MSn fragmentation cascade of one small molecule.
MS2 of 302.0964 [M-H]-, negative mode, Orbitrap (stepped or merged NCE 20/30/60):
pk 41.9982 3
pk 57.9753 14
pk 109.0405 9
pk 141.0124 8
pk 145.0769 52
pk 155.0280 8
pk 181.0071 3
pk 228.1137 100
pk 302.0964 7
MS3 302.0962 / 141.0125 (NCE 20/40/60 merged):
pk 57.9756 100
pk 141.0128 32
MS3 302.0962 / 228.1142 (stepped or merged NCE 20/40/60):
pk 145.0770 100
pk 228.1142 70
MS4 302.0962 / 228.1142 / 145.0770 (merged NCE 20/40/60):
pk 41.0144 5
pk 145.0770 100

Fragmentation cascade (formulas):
C15H16N3O2S-, minus C10H11NO gives C5H5N2OS-
What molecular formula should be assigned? C15H17N3O2S
Structure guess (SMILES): Cc1ccc(C)c(NC(=O)CSc2nc(=O)cc(C)[nH]2)c1
